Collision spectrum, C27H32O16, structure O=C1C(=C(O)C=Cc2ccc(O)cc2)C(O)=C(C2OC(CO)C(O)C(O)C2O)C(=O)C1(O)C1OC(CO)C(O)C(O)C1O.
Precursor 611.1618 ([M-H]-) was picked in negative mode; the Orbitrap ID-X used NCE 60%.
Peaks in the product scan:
medium (5-30%): 187.0394 163.0032 205.0135 145.0291 85.0291 153.0189 151.0032 | strong (>30%): 119.0498
